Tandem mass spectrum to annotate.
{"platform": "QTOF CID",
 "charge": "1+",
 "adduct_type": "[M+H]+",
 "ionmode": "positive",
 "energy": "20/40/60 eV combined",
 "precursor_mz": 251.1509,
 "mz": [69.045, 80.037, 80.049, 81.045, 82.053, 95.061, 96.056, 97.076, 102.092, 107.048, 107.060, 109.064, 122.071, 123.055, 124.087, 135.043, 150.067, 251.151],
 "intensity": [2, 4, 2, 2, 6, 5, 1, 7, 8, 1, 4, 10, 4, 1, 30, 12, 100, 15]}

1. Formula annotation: C12H18N4O2
2. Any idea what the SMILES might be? CCc1ncc(NC(=O)NC2(CO)CCC2)cn1
